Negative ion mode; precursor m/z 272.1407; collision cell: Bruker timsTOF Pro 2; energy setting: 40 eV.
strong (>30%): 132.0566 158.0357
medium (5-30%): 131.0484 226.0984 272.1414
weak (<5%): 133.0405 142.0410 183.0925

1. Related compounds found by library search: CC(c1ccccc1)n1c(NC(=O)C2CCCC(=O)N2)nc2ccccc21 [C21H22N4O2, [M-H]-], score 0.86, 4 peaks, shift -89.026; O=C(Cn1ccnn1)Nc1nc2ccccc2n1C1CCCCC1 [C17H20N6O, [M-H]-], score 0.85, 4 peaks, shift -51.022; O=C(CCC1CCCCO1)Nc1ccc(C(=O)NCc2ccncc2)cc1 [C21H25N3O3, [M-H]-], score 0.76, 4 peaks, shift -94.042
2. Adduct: [M-H]-
3. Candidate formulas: C7H21ClFN7O (-0.1 ppm), C15H19N3O2 (+0.9 ppm), C14H24ClNO2 (-5.8 ppm), C13H18F3N3 (+9.9 ppm); 13 CHNOPSFCl formulas within 10 ppm
4. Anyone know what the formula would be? C15H19N3O2
5. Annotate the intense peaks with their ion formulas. 226.0984 C13H12N3O-; 158.0357 C8H4N3O-; 132.0566 C7H6N3-
6. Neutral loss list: C2H6O (ethanol) to 226.0984
7. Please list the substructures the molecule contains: amide; benzene ring; imidazole
8. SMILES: CCOC1(C(=O)Nc2nc3ccccc3[nH]2)CCCC1
